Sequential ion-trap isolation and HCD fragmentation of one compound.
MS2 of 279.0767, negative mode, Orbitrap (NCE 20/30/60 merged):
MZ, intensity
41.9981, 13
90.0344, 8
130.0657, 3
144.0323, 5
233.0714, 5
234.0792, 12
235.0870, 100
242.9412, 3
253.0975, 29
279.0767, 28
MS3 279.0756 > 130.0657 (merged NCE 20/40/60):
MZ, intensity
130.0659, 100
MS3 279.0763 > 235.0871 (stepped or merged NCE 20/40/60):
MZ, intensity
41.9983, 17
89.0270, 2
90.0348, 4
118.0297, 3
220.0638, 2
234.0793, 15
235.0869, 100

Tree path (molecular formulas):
C16H11N2O3- -(CO2)-> C15H11N2O-
1. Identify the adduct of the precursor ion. [M-H]-
2. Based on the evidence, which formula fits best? C16H12N2O3
3. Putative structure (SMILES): Cc1ccc(-c2noc(-c3ccc(C(=O)O)cc3)n2)cc1
